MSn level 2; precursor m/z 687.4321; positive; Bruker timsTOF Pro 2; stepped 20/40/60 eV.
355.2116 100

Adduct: [2M+Na]+
Formula: C18H28N4O2
Fragments: 355.2116 C18H28N4NaO2+
